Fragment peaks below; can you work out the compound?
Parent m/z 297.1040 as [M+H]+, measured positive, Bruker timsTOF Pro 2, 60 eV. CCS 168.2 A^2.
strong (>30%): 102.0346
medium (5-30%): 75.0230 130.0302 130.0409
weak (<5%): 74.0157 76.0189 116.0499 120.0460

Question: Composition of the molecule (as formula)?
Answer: C17H13FN2O2
Question: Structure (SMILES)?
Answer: CC1CN(C(=O)c2cccc(C#N)c2)c2ccc(F)cc2O1
